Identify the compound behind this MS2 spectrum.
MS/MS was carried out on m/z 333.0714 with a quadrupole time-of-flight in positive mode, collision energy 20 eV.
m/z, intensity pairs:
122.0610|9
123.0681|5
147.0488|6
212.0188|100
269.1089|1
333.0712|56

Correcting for [M+H]+, the parent compound comes out at 333.0714 - 1.0073 = 332.0641 Da.
Mass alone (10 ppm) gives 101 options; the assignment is C16H13FN2O3S, error +3.1 ppm, RDBE 11.
Which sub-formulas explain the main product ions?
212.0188 C9H7FNO2S+, loss of C7H7NO
123.0681 C7H9NO+, loss of C9H5FNO2S
Hence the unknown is Cc1cccc(O)c1NS(=O)(=O)c1ccc(F)c2ncccc12, corresponding to C16H13FN2O3S.
